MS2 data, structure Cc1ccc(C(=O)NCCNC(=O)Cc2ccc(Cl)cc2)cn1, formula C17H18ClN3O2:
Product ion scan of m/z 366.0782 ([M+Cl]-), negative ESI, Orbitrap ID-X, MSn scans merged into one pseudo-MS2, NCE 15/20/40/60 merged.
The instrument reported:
strong (>30%): 178.098 [C9H12N3O-] 366.078
medium (5-30%): 41.998 [CNO-] 85.041 [C3H5N2O-] 92.051 [C6H6N-] 125.016 [C7H6Cl-] 150.996 [C8H4ClO-] 330.101 [C17H17ClN3O2-]
